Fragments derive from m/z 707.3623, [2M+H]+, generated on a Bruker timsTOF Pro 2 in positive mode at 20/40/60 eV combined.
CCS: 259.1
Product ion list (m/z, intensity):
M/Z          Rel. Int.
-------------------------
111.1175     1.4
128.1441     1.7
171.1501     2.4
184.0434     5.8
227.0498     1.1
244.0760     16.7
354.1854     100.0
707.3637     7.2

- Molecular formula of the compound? C17H27N3O3S
- For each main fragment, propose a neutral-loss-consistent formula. 184.0434 C8H10NO2S+
- From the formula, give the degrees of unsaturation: 6
- 2D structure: CC(NC(=O)NC1CCCCCCC1)c1cccc(S(N)(=O)=O)c1
